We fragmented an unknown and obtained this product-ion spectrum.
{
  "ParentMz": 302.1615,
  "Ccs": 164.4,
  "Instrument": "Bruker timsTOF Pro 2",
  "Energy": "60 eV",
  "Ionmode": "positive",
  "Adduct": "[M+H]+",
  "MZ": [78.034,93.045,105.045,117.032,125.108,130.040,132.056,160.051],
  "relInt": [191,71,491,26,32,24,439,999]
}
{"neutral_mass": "301.1539", "precursor_ion": "C15H20N5O2+", "formula": "C15H19N5O2", "rdbe": "9", "smiles": "Cc1ccn2ncc(C(=O)N(C)CCN3CCCC3=O)c2n1"}
